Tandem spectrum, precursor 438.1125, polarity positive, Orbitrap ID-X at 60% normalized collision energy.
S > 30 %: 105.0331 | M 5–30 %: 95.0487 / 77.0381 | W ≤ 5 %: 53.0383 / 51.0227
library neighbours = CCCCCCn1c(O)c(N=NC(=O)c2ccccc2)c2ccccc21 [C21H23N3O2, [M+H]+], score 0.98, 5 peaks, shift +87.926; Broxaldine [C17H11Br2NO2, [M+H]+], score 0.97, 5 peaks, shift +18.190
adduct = [M+H]+
candidate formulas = C22H19N3O5S (+1.6 ppm), C24H21Cl2N3O (-2.2 ppm), C15H22ClF2N7S2 (+4.0 ppm); 123 CHNOPSFCl formulas within 5 ppm
formula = C22H19N3O5S
diagnostic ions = 105.0331 = benzoyl; 77.0381 = phenyl
rdbe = 15
smiles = c12ccccc1S(=O)(=O)N=C2Nc1cc(OC)c(NC(=O)c2ccccc2)cc1OC
